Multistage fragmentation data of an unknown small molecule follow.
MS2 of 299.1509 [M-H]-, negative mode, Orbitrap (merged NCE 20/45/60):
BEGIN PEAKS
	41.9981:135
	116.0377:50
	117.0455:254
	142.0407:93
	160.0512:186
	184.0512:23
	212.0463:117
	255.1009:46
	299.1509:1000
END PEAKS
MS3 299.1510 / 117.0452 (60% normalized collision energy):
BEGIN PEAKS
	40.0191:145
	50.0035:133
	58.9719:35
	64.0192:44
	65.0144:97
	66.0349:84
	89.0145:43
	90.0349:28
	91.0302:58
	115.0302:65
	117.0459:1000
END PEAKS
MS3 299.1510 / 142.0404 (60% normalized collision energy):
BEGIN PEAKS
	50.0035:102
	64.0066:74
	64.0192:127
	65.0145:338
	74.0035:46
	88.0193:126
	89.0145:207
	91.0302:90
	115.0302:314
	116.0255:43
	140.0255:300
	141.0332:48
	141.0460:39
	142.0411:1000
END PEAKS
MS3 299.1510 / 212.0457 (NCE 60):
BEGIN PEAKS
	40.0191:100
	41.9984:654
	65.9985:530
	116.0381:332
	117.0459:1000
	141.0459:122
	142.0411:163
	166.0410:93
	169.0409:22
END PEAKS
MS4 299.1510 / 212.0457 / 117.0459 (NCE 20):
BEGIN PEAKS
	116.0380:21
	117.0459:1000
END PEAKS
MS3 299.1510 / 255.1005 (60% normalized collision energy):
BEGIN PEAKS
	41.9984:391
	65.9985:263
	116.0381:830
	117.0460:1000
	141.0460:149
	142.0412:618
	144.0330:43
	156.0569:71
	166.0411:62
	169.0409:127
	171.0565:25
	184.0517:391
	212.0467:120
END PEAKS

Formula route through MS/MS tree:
C16H19N4O2-, minus C9H14N2O2 gives C7H5N2-
C16H19N4O2-, minus C8H15NO2 gives C8H4N3-
C16H19N4O2-, minus C5H13N gives C11H6N3O2-, minus C4HNO2 gives C7H5N2-
C16H19N4O2-, minus C2H6N gives C14H13N3O2-
Give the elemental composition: C16H20N4O2
Assigned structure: CC(C)CC1C(=O)NCCN1C(=O)c1cc2cnccc2[nH]1
